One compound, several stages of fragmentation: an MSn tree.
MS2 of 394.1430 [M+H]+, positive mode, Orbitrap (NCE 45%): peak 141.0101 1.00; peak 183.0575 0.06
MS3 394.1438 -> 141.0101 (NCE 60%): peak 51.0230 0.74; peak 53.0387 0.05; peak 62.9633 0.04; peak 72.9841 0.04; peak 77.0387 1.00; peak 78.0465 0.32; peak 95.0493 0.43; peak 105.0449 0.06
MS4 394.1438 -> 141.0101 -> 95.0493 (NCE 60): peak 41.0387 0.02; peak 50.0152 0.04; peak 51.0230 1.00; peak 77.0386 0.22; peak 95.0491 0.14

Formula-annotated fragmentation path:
C21H21ClN5O+ -(C14H15N5)-> C7H6ClO+
1. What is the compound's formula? C21H20ClN5O
2. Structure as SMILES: CC(C)Oc1cc(Cl)ccc1CNc1cc(-c2ccccc2)nc2ncnn12
